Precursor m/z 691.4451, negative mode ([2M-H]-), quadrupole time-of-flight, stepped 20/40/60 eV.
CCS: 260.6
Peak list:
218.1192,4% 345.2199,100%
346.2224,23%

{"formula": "C20H30N2O3", "fragments": "345.2199 C20H29N2O3-, 218.1192 C13H16NO2-", "name": "N-cyclopentyl-2-[(4-hydroxycyclohexyl)[(3-hydroxyphenyl)methyl]amino]acetamide", "smiles": "c1(CN(CC(=O)NC2CCCC2)C2CCC(O)CC2)cccc(O)c1"}
